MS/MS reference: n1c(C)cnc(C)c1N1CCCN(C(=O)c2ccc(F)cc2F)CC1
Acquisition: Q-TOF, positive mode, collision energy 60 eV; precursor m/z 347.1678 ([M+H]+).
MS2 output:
strong (>30%): 141.0151 [C7H3F2O+]
medium (5-30%): 113.0201 [C6H3F2+] 136.0876
weak (<5%): 107.0607 [C6H7N2+] 109.0763 [C6H9N2+]
